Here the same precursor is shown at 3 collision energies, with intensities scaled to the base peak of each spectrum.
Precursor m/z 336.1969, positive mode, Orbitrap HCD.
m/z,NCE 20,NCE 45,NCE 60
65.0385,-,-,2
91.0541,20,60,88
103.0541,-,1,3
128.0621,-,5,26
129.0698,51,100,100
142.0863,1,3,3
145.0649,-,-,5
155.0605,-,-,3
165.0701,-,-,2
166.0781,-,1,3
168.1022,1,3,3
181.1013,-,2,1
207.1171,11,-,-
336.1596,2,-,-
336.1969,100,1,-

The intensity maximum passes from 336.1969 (C22H26NO2+) at low energy to 129.0698 (C10H9+) at high energy.
Q: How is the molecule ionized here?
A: [M+H]+
Q: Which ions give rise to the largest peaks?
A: 207.1171 C16H15+; 129.0698 C10H9+; 128.0621 C10H8+; 91.0541 C7H7+
Q: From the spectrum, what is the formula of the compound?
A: C22H25NO2
Q: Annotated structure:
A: O=C(O)C1CCCN(CCC=C(c2ccccc2)c2ccccc2)C1
